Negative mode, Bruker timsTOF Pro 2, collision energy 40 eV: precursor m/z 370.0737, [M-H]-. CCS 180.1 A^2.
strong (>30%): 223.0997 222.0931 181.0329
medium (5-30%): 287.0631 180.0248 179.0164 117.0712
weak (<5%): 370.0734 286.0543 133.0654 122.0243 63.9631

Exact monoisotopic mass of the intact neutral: 371.0803
Loss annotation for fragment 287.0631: C2H2F3
Anyone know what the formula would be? C17H16F3NO3S
Proposed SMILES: O=S(=O)(Nc1ccccc1OCC(F)(F)F)c1ccc2c(c1)CCC2
